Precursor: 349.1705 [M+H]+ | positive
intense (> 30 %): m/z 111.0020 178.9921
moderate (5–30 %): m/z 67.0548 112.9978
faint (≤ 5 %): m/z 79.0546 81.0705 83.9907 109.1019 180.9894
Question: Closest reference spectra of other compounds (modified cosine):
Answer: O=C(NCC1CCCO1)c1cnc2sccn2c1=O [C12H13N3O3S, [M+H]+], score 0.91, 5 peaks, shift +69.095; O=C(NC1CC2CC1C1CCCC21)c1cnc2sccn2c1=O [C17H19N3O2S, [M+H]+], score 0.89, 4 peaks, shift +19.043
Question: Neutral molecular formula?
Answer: C17H24N4O2S
Question: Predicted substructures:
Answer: amide; tertiary amine; thiazole; pyrimidine
Question: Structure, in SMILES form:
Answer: CN(C)C1(CNC(=O)c2cnc3sccn3c2=O)CCCCCC1
Question: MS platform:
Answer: Bruker timsTOF Pro 2
Question: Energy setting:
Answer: 60 eV
Question: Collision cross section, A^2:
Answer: 183.6
